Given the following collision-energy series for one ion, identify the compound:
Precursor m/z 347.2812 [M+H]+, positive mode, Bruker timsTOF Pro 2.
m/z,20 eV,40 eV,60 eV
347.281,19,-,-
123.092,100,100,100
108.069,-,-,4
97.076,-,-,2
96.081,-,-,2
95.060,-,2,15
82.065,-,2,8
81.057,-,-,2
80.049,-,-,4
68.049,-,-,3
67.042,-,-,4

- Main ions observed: 123.092 C7H11N2+; 95.060 C5H7N2+
- What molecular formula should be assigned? C20H34N4O
- Compound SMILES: C1CN(Cc2cn(C)nc2CC)CCC1NC(=O)CC1CCCCC1
